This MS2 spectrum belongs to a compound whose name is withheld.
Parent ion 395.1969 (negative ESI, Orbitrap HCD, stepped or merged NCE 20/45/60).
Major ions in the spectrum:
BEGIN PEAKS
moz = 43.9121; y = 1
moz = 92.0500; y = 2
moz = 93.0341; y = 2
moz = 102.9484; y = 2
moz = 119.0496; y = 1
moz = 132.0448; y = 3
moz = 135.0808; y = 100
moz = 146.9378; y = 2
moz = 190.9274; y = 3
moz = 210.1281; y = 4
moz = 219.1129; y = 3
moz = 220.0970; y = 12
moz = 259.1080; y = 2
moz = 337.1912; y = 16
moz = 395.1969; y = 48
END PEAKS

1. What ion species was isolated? [M-H]-
2. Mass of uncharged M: 396.2049
3. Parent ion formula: C23H27N2O4-
4. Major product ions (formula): 337.1912 C21H25N2O2-; 219.1129 C12H15N2O2-; 210.1281 C15H16N-; 135.0808 C9H11O-
5. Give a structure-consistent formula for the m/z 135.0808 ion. C9H11O-
6. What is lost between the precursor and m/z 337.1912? C2H2O2
7. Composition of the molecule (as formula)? C23H28N2O4
8. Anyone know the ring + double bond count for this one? 11
9. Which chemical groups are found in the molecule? amide; benzene ring
10. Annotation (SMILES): CC(C)c1ccccc1OCC(=O)Nc1ccc(C(=O)NCC2CCCO2)cc1
11. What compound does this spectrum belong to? 4-{[(2-isopropylphenoxy)acetyl]amino}-N-(tetrahydro-2-furanylmethyl)benzamide
